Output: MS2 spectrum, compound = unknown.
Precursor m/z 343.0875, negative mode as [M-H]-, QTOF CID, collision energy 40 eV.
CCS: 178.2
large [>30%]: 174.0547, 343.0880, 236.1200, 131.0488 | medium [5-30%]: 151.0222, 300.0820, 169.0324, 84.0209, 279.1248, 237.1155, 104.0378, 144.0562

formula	C16H16N4O3S
smiles	Cc1ccc(C)c(S(=O)(=O)Nc2cccc(-n3cn[nH]c3=O)c2)c1
